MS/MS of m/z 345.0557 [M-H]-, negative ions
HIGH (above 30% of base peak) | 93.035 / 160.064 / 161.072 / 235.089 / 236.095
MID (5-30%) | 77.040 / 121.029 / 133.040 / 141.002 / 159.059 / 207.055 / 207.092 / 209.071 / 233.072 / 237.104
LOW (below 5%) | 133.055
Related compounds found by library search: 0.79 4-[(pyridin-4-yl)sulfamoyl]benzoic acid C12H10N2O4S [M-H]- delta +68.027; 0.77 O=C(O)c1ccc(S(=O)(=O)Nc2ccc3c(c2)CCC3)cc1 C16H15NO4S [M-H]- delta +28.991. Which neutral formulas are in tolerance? C16H14N2O5S (+1.8 ppm), C14H16FO7P (+3.5 ppm), C10H16F2N2O7S (-4.8 ppm), C14H11FN6O2S (-5.3 ppm), C14H11ClF4N4 (+6.2 ppm); 118 CHNOPSFCl formulas within 10 ppm. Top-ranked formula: C16H14N2O5S. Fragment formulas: 161.072 C9H9N2O-, 160.064 C9H8N2O-, 141.002 C6H5O2S-, 133.040 C7H5N2O-, 93.035 C6H5O-. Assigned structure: O=C1CCc2cc(NS(=O)(=O)c3ccc(C(=O)O)cc3)ccc2N1. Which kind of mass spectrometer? Bruker timsTOF Pro 2. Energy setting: 60 eV. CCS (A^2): 181.0.
